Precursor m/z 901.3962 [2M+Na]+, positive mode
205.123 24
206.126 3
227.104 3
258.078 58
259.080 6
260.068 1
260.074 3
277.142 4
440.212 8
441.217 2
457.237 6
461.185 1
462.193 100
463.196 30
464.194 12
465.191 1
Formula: C22H33NO6S
Main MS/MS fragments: 462.193 C22H33NNaO6S+, 277.142 C16H21O4+, 258.078 C9H17NNaO4S+, 227.104 C13H16NaO2+, 205.123 C13H17O2+
Total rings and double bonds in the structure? 7
Tentative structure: CCN(C(=O)C(C)OC(=O)c1cc(C(C)C)cc(C(C)C)c1O)C1CCS(=O)(=O)C1
MS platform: Bruker timsTOF Pro 2
Energy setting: stepped 20/40/60 eV
CCS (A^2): 285.9
